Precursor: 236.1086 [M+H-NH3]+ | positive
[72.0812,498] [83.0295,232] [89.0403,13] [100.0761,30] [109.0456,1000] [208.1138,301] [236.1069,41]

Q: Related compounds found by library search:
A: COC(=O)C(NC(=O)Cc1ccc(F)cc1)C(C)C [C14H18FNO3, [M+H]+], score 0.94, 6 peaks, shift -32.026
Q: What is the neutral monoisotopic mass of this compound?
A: 252.1274
Q: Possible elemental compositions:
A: C6H17FN8S (-0.9 ppm), C13H17FN2O2 (+1.9 ppm), C10H18F2N2O3 (-2.7 ppm), C8H18ClFN6 (+5.2 ppm); 12 CHNOPSFCl formulas within 10 ppm
Q: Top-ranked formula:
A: C13H17FN2O2
Q: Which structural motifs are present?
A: amide; benzene ring; aryl fluoride
Q: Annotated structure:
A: CC(C)(CNC(=O)Cc1cccc(F)c1)C(N)=O
Q: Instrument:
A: Bruker timsTOF Pro 2
Q: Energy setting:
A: 20/40/60 eV combined
Q: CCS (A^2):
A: 151.7
